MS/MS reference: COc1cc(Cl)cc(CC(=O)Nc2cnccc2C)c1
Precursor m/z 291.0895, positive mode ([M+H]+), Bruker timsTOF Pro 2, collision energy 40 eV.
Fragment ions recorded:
≤ 5 % | 82.0650	92.0493	110.0602
5–30 % | 107.0604	108.0679	155.0262
> 30 % | 109.0763	135.0558
